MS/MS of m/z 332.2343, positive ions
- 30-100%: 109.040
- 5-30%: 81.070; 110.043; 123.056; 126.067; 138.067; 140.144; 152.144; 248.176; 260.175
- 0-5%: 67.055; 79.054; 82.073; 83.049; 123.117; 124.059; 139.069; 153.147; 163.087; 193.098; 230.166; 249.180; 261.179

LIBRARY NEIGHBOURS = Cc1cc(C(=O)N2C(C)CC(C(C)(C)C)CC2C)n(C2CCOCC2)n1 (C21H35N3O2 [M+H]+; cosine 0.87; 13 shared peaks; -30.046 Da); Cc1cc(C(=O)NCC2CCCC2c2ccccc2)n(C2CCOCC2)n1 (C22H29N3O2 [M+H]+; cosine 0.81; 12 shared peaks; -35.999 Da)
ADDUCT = [M+H]+
CANDIDATE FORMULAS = C16H30FN3O3 (-0.3 ppm), C19H29N3O2 (+3.2 ppm), C24H29N (-9.0 ppm); 13 CHNOPSFCl formulas within 10 ppm
FORMULA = C19H29N3O2
FRAGMENTS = 248.176 C14H22N3O+; 138.067 C6H8N3O+; 123.056 C6H7N2O+; 109.040 C5H5N2O+; 81.070 C6H9+
GROUPS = amide; piperidine; pyrazole
SMILES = Cc1cc(C(=O)N2CCCC3CCCCC32)n(C2CCOCC2)n1
NAME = rac-(4aR,8aR)-1-[3-methyl-1-(oxan-4-yl)-1H-pyrazole-5-carbonyl]-decahydroquinoline
INSTRUMENT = Bruker timsTOF Pro 2
COLLISION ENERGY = 40 eV
CCS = 183.8
